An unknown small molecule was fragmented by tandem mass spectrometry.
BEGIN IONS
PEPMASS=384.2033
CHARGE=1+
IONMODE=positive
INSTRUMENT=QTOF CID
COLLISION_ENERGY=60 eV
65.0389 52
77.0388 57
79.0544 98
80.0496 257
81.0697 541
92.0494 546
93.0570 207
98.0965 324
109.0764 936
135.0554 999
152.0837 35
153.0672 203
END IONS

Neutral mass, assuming [M+NH4]+: 384.2033 - 18.0338 = 366.1695 Da.
65 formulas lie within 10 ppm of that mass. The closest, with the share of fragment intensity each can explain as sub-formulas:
C20H22N4O3 +0.8 ppm, 100%
C13H22N10OS -1.1 ppm, 100%
C17H23FN4O4 -2.3 ppm, 100%
Rather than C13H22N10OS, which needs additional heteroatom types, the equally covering C20H22N4O3 is selected (+0.8 ppm, RDBE 12).
Which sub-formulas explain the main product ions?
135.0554 C7H7N2O+, loss of C13H19N3O2
109.0764 C6H9N2+, loss of C14H17N3O3
93.0570 C6H7N+, loss of C14H19N4O3
92.0494 C6H6N+, loss of C14H20N4O3
80.0496 C5H6N+, loss of C15H20N4O3
Suggested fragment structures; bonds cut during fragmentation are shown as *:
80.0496 *c1cccnc1
Verdict: CC(=O)Nc1ccc(CNC(=O)C2CC(=O)N(C)C2c2cccnc2)cc1 (formula C20H22N4O3).
Spatial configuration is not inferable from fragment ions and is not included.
